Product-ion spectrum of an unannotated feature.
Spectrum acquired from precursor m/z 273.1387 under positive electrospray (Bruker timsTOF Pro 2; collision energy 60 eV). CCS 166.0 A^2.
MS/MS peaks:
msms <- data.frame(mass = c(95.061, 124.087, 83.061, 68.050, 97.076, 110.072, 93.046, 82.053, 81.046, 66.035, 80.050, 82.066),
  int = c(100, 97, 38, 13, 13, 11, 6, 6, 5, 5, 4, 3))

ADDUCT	[M+H]+
FORMULA	C11H20N4O2S
SMILES	CC1CCN(S(=O)(=O)N(C)Cc2cnn(C)c2)C1
NAME	N,3-dimethyl-N-[(1-methyl-1H-pyrazol-4-yl)methyl]pyrrolidine-1-sulfonamide
